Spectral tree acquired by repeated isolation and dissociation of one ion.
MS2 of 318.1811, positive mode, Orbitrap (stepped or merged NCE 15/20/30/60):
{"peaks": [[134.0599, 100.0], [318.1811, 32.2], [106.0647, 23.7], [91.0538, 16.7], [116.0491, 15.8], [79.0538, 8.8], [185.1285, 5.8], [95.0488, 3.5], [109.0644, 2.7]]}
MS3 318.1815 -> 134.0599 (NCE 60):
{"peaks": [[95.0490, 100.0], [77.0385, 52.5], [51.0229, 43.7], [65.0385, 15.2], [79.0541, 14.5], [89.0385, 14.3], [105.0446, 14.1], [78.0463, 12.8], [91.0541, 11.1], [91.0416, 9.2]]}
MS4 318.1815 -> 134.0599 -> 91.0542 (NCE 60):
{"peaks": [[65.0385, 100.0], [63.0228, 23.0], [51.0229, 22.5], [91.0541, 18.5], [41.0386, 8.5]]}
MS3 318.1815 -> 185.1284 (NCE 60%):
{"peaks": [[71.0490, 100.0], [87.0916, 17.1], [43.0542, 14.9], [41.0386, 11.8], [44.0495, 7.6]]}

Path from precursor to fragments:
C17H24N3O3+ -(C9H16N2O2)-> C8H8NO+ -(CHNO)-> C7H7+
C17H24N3O3+ -(C8H7NO)-> C9H17N2O2+
Question: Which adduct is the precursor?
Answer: [M+H]+
Question: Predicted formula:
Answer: C17H23N3O3
Question: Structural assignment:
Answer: c1ccc(NC)c(C(=O)N2CCN(C(=O)C3CCCO3)CC2)c1
